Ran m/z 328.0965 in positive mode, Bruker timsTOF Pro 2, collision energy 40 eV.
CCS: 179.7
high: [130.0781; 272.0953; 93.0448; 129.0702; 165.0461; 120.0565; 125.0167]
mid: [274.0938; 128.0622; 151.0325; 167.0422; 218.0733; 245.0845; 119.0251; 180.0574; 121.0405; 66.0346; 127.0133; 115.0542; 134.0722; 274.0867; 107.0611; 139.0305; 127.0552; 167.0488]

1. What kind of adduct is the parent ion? [M+H]+
2. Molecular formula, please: C16H14ClN5O
3. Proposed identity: 3-(3-chlorophenyl)-1-{[1,2,3,4]tetrazolo[1,5-a]pyridine-6-carbonyl}pyrrolidine
4. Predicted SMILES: O=C(c1ccc2nnnn2c1)N1CCC(c2cccc(Cl)c2)C1
